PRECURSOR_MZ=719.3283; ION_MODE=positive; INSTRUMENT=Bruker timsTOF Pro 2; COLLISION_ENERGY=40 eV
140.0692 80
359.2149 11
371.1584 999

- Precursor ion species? [2M+Na]+
- Which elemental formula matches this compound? C18H24N2O5
- What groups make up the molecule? alcohol, methoxy, urea, benzene ring, pyrrolidine, furan
- Elucidated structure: COc1ccc2oc(C(C)NC(=O)N3CC(O)CC3CO)c(C)c2c1
